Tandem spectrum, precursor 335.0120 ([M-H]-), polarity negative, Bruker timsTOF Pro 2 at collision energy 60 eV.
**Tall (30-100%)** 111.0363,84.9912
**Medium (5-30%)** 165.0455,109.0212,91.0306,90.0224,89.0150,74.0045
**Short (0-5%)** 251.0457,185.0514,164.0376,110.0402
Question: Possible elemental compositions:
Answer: C12H8F4N2O3S (+0.3 ppm), C10H2F6N6O (-0.5 ppm), C10H19ClFO3PS2 (+2.1 ppm), C12H11F3N2O2S2 (-6.3 ppm), C12H3F3N6O3 (-7.7 ppm); 122 CHNOPSFCl formulas within 10 ppm
Question: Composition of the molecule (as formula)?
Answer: C12H8F4N2O3S
Question: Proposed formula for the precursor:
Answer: C12H7F4N2O3S-
Question: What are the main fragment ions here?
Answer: 111.0363 C5H4FN2-, 109.0212 C5H2FN2-, 91.0306 C5H3N2-, 90.0224 C5H2N2-, 89.0150 C5HN2-, 84.9912 CF3O-
Question: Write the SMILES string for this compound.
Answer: O=S(=O)(Nc1ncccc1F)c1cccc(OC(F)(F)F)c1
